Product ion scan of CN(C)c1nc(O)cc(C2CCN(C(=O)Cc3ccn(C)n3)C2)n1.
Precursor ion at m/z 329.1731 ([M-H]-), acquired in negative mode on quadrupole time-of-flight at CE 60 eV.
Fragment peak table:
121.0400 4 C6H5N2O-
151.0741 6
164.0828 100 C8H10N3O-
178.0965 4
205.1098 6 C10H13N4O-
207.1259 27 C10H15N4O-
CCS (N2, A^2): 187.4
